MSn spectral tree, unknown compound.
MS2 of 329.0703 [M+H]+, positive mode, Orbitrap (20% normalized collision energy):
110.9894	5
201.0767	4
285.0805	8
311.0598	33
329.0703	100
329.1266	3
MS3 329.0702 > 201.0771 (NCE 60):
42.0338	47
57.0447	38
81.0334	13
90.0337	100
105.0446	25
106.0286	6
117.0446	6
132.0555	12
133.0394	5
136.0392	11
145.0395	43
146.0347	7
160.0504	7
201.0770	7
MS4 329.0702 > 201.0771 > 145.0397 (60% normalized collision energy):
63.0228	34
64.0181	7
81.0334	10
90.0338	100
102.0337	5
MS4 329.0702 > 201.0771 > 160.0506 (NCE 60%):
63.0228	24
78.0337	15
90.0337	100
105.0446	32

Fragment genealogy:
C15H13N4O3S+ -(C5H4O2S)-> C10H9N4O+ -(C2H4N2)-> C8H5N2O+
C15H13N4O3S+ -(C5H4O2S)-> C10H9N4O+ -(C2H3N)-> C8H6N3O+
Formula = C15H12N4O3S
Smiles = Cc1nc(-c2cccc(NC(=O)c3ccc(C(=O)O)s3)c2)n[nH]1
